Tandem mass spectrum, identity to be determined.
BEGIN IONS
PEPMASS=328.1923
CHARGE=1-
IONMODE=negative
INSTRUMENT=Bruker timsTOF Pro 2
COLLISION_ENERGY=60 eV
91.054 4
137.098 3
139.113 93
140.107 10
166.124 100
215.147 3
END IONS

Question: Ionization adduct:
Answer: [M-H]-
Question: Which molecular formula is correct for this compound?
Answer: C20H27NO3
Question: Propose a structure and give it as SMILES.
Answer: CC1CCCC(C(=O)N2CCC(c3ccccc3C(=O)O)CC2)C1
Question: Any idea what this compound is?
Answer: 2-[1-(3-methylcyclohexanecarbonyl)piperidin-4-yl]benzoic acid
